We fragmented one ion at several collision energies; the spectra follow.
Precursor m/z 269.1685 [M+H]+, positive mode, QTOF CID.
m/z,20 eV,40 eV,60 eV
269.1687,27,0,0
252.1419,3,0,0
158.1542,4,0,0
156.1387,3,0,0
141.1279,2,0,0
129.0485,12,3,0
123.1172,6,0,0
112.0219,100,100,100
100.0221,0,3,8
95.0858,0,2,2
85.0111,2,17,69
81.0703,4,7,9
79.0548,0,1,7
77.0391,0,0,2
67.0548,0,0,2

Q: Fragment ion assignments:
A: 129.0485 C5H9N2S+; 112.0219 C5H6NS+
Q: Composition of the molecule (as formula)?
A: C14H24N2OS
Q: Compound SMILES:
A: Cc1ncsc1CNC1CCCCC1CCCO
